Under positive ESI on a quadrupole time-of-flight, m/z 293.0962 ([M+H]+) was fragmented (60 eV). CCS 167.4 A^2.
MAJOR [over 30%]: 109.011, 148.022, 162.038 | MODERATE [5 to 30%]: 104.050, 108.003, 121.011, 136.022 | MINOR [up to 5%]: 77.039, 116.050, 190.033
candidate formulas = C14H16N2O3S (+2.6 ppm), C10H15F2N4O2P (-3.9 ppm), C14H16F4S (-6.7 ppm); 46 CHNOPSFCl formulas within 10 ppm
formula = C14H16N2O3S
groups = carboxylic acid, amide, benzene ring, thiazole
name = 4-[3-(1,3-benzothiazol-2-yl)propanamido]butanoic acid
smiles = O=C(O)CCCNC(=O)CCc1nc2ccccc2s1
